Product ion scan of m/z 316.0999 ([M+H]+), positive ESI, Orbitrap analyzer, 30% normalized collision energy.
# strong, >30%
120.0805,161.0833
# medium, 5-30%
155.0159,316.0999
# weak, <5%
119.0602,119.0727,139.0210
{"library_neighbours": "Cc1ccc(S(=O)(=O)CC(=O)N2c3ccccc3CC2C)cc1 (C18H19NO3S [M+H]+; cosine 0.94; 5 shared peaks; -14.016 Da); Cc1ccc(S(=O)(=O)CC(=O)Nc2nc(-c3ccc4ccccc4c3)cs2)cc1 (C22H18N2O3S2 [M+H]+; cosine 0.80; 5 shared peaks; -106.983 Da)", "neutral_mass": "315.0929", "formula": "C17H17NO3S", "smiles": "Cc1ccc(S(=O)(=O)CC(=O)N2CCc3ccccc32)cc1"}
